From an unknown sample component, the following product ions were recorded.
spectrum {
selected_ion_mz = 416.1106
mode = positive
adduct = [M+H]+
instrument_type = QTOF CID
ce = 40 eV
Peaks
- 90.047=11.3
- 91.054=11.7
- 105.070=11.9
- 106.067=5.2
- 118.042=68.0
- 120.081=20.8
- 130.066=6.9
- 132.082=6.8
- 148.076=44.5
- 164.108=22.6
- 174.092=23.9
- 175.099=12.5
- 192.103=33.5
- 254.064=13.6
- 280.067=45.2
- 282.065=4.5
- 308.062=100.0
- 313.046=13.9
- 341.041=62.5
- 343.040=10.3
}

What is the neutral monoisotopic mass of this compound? 415.1024
Composition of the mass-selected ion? C20H22N3O3S2+
What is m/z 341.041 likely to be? C17H13N2O2S2+
Determine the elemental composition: C20H21N3O3S2
Molecular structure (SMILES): O=C(NCCCO)c1ccc(CSc2nc3sc4c(c3c(=O)[nH]2)CCC4)cc1
